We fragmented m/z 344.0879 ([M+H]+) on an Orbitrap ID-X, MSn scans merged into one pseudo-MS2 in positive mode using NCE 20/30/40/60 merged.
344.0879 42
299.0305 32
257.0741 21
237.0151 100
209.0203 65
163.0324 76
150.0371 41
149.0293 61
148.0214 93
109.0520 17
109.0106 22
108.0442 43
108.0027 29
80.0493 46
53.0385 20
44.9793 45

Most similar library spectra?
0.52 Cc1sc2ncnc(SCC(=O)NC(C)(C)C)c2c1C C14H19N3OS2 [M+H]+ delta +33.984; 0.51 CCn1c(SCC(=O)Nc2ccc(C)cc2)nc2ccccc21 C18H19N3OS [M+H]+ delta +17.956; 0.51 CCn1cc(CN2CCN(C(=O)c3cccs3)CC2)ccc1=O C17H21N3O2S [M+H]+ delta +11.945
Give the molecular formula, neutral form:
C17H17N3OS2
Formula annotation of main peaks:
163.0324 C8H7N2S+, 149.0293 C8H7NS+, 148.0214 C8H6NS+
IHD?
11
Notes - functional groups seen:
aniline nitrogen, benzene ring, thiazole
Structure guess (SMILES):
CCNC(=S)Nc1ccc(OCc2nc3ccccc3s2)cc1
Title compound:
N-[4-(1,3-benzothiazol-2-ylmethoxy)phenyl]-N'-ethylthiourea
